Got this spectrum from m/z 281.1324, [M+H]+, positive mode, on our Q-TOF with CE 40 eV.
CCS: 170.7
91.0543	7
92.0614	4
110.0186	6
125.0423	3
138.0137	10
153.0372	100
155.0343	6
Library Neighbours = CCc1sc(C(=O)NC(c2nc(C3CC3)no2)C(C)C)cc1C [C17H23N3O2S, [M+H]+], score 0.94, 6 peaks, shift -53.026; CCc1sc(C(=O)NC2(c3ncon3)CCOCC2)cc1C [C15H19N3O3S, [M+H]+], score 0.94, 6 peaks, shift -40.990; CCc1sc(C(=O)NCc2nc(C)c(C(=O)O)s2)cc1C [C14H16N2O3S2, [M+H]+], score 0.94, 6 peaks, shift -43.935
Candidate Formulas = C12H14F2N6 (+1.2 ppm), C14H20N2O2S (+2.1 ppm), C13H22ClFO3 (+3.5 ppm), C16H18F2O2 (-8.4 ppm); 23 CHNOPSFCl formulas within 10 ppm
Formula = C14H20N2O2S
Fragments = 153.0372 C8H9OS+, 138.0137 C7H6OS+, 125.0423 C7H9S+, 110.0186 C6H6S+
Smiles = CCc1sc(C(=O)NC2CCNC(=O)CC2)cc1C
Name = 5-ethyl-4-methyl-N-(7-oxoazepan-4-yl)thiophene-2-carboxamide
